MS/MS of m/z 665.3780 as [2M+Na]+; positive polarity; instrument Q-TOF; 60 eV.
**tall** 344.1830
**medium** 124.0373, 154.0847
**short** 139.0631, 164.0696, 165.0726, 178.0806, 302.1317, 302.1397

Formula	C18H27NO4
Precursor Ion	C36H54N2NaO8+
Fragments	344.1830 C18H27NNaO4+; 154.0847 C6H13NNaO2+; 124.0373 C4H7NNaO2+
Smiles	COC1CC(CO)N(C(=O)COc2cc(C)ccc2C(C)C)C1
Name	1-[(2S,4S)-2-(hydroxymethyl)-4-methoxypyrrolidin-1-yl]-2-[5-methyl-2-(propan-2-yl)phenoxy]ethan-1-one
